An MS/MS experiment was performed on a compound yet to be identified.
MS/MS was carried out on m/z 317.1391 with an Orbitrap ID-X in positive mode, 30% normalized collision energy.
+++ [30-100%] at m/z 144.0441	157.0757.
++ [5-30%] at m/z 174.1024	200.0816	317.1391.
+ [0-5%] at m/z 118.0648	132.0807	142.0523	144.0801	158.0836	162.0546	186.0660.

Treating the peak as [M+H]+ leaves a neutral of 317.1391 - 1.0073 = 316.1318 Da.
Candidates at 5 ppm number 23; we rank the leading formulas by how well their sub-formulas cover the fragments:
C9H14F2N10O -0.6 ppm, 99%
C19H16N4O -1.9 ppm, 98%
C11H18ClFN8 -2.8 ppm, 75%
Rather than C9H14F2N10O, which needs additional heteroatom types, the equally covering C19H16N4O is selected (-1.9 ppm, RDBE 14).
Annotated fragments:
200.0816 C11H10N3O+, loss of C8H7N
186.0660 C10H8N3O+, loss of C9H9N
174.1024 C10H12N3+, loss of C9H5NO
158.0836 C10H10N2+, loss of C9H7N2O
157.0757 C10H9N2+, loss of C9H8N2O
144.0441 C9H6NO+, loss of C10H11N3
Verdict: Cn1cc(C=NNC(=O)c2cccc3cc[nH]c23)c2ccccc21 (formula C19H16N4O).
